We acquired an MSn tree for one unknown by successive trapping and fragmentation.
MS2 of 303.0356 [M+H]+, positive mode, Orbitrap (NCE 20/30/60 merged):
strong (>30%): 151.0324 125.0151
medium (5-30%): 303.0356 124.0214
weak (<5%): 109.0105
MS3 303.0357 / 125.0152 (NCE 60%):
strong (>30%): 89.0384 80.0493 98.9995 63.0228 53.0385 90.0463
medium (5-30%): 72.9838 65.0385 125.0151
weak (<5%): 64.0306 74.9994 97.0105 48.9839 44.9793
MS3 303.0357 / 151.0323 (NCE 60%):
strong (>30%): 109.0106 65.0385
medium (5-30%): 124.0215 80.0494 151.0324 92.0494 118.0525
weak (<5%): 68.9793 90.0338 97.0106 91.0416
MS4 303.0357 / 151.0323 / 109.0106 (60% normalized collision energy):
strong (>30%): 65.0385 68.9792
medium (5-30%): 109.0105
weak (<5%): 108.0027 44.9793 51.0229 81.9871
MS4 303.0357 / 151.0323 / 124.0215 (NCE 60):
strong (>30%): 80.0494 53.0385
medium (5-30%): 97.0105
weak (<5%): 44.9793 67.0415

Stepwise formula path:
C15H12ClN2OS+, minus C8H6N2OS gives C7H6Cl+
C15H12ClN2OS+, minus C8H5ClO gives C7H7N2S+, minus CH2N2 gives C6H5S+
C15H12ClN2OS+, minus C8H5ClO gives C7H7N2S+, minus CHN gives C6H6NS+
1. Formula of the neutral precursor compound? C15H11ClN2OS
2. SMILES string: O=C(Cc1ccccc1Cl)Nc1nc2ccccc2s1
